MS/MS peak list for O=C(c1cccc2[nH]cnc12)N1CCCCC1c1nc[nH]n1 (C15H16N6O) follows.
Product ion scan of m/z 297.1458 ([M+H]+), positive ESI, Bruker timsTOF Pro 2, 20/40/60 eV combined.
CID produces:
m/z & Relative \\
84.081 & 0.04 \\
90.034 & 0.12 \\
117.045 & 0.46 \\
145.040 & 1.00 \\
153.113 & 0.03 \\
228.114 & 0.07 \\
279.135 & 0.03 \\
297.146 & 0.25 \\
CCS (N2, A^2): 167.9
